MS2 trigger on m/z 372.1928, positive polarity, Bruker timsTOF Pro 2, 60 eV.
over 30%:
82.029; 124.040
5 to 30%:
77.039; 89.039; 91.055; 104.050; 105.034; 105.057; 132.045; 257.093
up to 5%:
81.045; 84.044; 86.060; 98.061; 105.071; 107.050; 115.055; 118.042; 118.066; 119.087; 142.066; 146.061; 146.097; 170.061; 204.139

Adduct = [M+H]+
Formula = C20H25N3O4
Precursor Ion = C20H26N3O4+
Fragments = 132.045 C8H6NO+; 124.040 C6H6NO2+; 105.057 C7H7N+; 104.050 C7H6N+; 91.055 C7H7+; 89.039 C7H5+; 82.029 C4H4NO+; 77.039 C6H5+
Diagnostic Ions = 105.034 = benzoyl, 91.055 = benzyl/tropylium, 77.039 = phenyl
Groups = amide, benzene ring, morpholine
Smiles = c1(C)onc(C)c1C(=O)NCc1ccc(C(=O)N2CC(C)OC(C)C2)cc1
Name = N-{[4-(2,6-dimethylmorpholine-4-carbonyl)phenyl]methyl}-3,5-dimethyl-1,2-oxazole-4-carboxamide
